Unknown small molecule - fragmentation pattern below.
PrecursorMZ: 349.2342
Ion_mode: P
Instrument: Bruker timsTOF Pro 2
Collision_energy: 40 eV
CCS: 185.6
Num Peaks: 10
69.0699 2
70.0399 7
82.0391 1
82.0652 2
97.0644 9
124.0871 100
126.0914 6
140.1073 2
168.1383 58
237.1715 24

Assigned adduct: [M+H]+. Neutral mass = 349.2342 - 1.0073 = 348.2269 Da.
10 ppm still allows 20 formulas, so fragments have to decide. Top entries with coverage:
C17H36N2OS2 +0.1 ppm, 99%
C12H29ClN10 +1.2 ppm, 100%
C17H28N6O2 -1.3 ppm, 100%
C16H32N2O6 +2.5 ppm, 99%
C15H27F3N6 +5.7 ppm, 100%
Equal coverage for C17H28N6O2 and C12H29ClN10 in the MS/MS; the formula we report is C17H28N6O2 (-1.3 ppm, RDBE 7).
Working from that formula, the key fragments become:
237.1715 C12H21N4O+, loss of C5H8N2O
168.1383 C10H18NO+, loss of C7H11N5O
124.0871 C6H10N3+, loss of C11H19N3O2
97.0644 C6H9O+, loss of C11H20N6O
70.0399 C2H4N3+, loss of C15H25N3O2
The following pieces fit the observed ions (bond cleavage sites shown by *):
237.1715 *C(NC(C)CCn1cncn1)C1CCOCC1
168.1383 *CCC(C)NC(*)C1CCOCC1
124.0871 *C(C)CCn1cncn1
97.0644 *C(*)C1CCOCC1
Taken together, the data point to CC(CCn1cncn1)NC(c1nc(C(C)C)no1)C1CCOCC1 (C17H28N6O2).
